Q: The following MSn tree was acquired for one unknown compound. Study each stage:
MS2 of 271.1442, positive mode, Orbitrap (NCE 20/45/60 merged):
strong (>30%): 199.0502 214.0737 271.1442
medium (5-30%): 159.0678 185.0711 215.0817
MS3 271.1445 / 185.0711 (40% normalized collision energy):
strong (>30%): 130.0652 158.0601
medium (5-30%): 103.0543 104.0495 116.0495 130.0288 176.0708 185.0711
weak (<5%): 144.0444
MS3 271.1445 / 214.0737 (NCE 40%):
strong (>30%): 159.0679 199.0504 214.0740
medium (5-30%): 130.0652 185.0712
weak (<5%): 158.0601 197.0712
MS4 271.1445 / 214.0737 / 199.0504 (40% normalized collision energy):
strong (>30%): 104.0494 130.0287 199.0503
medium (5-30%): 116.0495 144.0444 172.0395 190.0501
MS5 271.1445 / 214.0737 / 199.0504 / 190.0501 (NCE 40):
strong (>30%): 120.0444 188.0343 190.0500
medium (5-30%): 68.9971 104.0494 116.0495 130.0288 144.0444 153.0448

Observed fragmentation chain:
C16H19N2O2+, minus C5H10O gives C11H9N2O+
C16H19N2O2+, minus C4H9 gives C12H10N2O2+, minus CH3 gives C11H7N2O2+
What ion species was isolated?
[M+H]+
What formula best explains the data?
C16H18N2O2
Top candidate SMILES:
CCC(C)C1NC(=O)c2c1n(C)c1ccccc1c2=O
Identify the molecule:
Quinolactacin A
